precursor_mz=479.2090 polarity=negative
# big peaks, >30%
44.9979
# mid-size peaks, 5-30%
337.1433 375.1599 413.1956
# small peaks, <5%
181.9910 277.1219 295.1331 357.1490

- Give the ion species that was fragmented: [M+HCOO]-
- State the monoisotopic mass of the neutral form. 434.2105
- Which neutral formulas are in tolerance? C24H31FO6 (+0.8 ppm), C25H35FOS2 (-1.2 ppm), C25H32F2O2S (+3.9 ppm); 73 CHNOPSFCl formulas within 5 ppm
- Molecular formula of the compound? C24H31FO6
- Main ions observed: 413.1956 C24H29O6-, 337.1433 C21H21O4-
- Assign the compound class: Hydroxysteroids
- SMILES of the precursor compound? CC1(C)OC2CC3C4CCC5=CC(=O)C=CC5(C)C4(F)C(O)CC3(C)C2(C(=O)CO)O1
- Library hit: Triamcinolone acetonide
- Which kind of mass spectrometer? Orbitrap ID-X
- Collision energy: NCE 30%
